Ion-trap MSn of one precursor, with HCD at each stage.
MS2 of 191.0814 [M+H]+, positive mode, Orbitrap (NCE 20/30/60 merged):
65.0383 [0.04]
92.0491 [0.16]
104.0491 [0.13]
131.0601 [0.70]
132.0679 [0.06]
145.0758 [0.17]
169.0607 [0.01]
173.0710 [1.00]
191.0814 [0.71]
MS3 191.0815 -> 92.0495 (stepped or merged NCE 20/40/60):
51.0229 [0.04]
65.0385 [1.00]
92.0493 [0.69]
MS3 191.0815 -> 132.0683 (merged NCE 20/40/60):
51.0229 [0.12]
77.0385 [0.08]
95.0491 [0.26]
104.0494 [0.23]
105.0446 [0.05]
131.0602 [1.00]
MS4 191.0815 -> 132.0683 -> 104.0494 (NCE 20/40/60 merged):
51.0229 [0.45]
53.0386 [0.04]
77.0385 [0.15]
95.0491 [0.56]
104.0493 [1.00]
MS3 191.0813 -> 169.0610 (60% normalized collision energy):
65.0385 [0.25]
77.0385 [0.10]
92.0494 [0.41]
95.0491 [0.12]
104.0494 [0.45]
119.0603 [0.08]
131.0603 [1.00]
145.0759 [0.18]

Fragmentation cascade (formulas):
C10H11N2O2+ -(C2H3O2)-> C8H8N2+ -(CH2N)-> C7H6N+
Formula: C10H10N2O2
Smiles: O=C(O)CCc1nc2ccccc2[nH]1
Name: Procodazole
